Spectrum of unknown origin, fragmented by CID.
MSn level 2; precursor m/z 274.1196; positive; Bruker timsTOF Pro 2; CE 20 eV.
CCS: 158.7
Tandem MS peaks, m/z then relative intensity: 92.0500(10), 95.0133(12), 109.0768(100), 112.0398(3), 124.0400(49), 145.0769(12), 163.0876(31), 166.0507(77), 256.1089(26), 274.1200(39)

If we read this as [M+H]+, the neutral should be 274.1196 - 1.0073 = 273.1123 Da.
Searched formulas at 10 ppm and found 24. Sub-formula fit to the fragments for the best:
C11H16FN3O4 -0.6 ppm, 88%
C14H15N3O3 +3.6 ppm, 100%
C11H19N3O3S -8.7 ppm, 88%
Formula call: C14H15N3O3 | +3.6 ppm | RDBE 9
Given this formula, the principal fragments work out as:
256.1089 C14H14N3O2+, loss of water (H2O)
166.0507 C8H8NO3+, loss of C6H8N2
163.0876 C9H11N2O+, loss of C5H5NO2
145.0769 C9H9N2+, loss of C5H7NO3
124.0400 C6H6NO2+, loss of C8H10N2O
112.0398 C5H6NO2+, loss of C9H10N2O
109.0768 C6H9N2+, loss of C8H7NO3
95.0133 C5H3O2+, loss of C9H13N3O
92.0500 C6H6N+, loss of C8H10N2O3
Cleaved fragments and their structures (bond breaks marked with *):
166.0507 *C(=O)CCNC(=O)c1ccco1
163.0876 *CCC(=O)NCc1ccccn1
124.0400 *CNC(=O)c1ccco1
112.0398 *NC(=O)c1ccco1
Identification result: 3-[(furan-2-yl)formamido]-N-[(pyridin-2-yl)methyl]propanamide (C14H15N3O3) with SMILES O=C(CCNC(=O)c1ccco1)NCc1ccccn1.
